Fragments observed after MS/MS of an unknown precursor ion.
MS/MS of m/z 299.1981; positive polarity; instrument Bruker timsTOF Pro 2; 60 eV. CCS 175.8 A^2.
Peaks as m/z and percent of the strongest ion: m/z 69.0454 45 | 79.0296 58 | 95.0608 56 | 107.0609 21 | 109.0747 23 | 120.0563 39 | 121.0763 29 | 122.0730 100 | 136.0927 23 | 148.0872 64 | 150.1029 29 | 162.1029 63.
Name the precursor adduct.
[M+H]+
Formula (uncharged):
C16H22N6
SMILES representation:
CC(C)c1nccc(N2CCN(c3cnccn3)C(C)C2)n1
